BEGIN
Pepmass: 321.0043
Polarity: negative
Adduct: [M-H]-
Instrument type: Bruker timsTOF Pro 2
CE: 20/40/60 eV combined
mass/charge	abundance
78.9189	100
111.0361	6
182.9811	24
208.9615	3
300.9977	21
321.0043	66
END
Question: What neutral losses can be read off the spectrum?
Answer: FH (hydrogen fluoride) to 300.9977
Question: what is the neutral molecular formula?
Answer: C14H12BrFN2O
Question: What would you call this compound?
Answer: 2-(3-bromo-2-methylphenyl)-N-(3-fluoropyridin-4-yl)acetamide
Question: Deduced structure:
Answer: c1nccc(NC(=O)Cc2cccc(Br)c2C)c1F
